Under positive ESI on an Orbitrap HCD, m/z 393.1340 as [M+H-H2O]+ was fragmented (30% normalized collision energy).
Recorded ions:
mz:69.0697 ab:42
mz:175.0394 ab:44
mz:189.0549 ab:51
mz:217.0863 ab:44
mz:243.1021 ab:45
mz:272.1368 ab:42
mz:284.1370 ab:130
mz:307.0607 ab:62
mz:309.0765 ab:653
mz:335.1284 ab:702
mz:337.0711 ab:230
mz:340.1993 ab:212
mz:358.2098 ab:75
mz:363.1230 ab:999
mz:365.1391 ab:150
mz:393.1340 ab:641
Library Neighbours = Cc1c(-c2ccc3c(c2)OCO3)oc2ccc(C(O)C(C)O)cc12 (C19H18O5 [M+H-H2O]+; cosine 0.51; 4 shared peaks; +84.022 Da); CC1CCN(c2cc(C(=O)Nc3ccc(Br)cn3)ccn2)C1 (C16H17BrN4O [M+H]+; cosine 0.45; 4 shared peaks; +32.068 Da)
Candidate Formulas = C19H19ClN8O (+0.6 ppm), C11H25F2N4O8P (-1.3 ppm), C23H22O7 (+1.8 ppm), C11H17F3N10O4 (-3.3 ppm); 93 CHNOPSFCl formulas within 5 ppm
Formula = C23H22O7
Np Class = Shikimates and Phenylpropanoids; Isoflavonoids
Name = Usararotenoid C
Smiles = COc1ccc2c(c1CC=C(C)C)OC1COc3cc4c(cc3C1(O)C2=O)OCO4
Reported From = Millettia usaramensis
